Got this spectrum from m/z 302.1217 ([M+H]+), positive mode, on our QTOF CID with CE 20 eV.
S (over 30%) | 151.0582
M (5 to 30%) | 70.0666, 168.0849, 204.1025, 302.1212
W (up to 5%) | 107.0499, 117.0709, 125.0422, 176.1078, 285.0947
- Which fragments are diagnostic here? 70.0666 = pyrrolinium (proline/pyrrolidine immonium)
- So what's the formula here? C17H19NO2S
- Report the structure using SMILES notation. Cc1ccc(C2CCCN2C(=O)Cc2cccc(O)c2)s1
